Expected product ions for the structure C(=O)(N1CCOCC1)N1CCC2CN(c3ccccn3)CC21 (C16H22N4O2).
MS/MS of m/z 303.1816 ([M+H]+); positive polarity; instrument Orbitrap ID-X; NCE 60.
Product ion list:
m (5–30 %): 42.0336 [C2H4N+],82.0647 [C5H8N+],94.0647 [C6H8N+],95.0599 [C5H7N2+],96.0440 [C5H6NO+],105.0443 [C6H5N2+],107.0599 [C6H7N2+],110.0596 [C6H8NO+],119.0599 [C7H7N2+],159.0913 [C10H11N2+],160.0863 [C9H10N3+],162.0657,171.0914 [C11H11N2+],174.0658 | s (> 30 %): 70.0284 [C3H4NO+],114.0545 [C5H8NO2+],145.0756 [C9H9N2+],146.0708 [C8H8N3+],188.1179 [C11H14N3+],216.1130 [C12H14N3O+]
